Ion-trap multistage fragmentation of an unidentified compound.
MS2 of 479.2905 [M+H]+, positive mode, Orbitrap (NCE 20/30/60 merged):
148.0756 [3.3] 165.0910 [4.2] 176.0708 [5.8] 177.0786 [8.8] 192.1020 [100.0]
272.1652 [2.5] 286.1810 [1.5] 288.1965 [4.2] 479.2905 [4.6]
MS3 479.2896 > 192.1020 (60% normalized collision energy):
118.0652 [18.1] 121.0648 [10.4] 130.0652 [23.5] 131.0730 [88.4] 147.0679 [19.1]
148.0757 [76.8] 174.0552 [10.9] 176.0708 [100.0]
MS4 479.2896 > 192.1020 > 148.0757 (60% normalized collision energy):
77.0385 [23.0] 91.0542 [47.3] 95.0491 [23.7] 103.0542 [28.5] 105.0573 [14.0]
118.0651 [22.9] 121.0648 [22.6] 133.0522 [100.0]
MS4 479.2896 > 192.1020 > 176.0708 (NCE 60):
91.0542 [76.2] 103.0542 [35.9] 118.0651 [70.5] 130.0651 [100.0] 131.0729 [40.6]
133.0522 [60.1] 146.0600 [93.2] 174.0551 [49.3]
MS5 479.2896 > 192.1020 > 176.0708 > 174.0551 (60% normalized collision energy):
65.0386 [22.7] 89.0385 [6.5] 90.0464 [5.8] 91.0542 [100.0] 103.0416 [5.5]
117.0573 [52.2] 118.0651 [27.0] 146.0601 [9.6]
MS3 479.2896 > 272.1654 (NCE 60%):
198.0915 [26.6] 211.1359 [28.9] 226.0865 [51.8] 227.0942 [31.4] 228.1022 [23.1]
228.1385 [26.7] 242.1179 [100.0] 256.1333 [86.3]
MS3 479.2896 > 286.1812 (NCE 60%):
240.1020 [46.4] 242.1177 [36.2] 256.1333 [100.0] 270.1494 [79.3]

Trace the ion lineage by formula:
C29H39N2O4+ -(C18H25NO2)-> C11H14NO2+ -(C2H4O)-> C9H10NO+
C29H39N2O4+ -(C18H25NO2)-> C11H14NO2+ -(CH4)-> C10H10NO2+ -(H2)-> C10H8NO2+
C29H39N2O4+ -(C12H17NO2)-> C17H22NO2+
C29H39N2O4+ -(C11H15NO2)-> C18H24NO2+
What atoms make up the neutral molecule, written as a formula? C29H38N2O4. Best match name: Dehydroemetine. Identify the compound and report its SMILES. CCC1=C(CC2NCCc3cc(OC)c(OC)cc32)CC2c3cc(OC)c(OC)cc3CCN2C1.
